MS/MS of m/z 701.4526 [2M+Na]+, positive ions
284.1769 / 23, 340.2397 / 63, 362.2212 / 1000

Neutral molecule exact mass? 339.2311
Top-ranked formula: C21H29N3O
What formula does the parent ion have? C42H58N6NaO2+
Propose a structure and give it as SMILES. CC(C)N(Cc1ccccc1)C(=O)c1cc(C2CC2)n(C(C)(C)C)n1
Which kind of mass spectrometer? Bruker timsTOF Pro 2
Collision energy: 40 eV
Collision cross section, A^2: 276.9
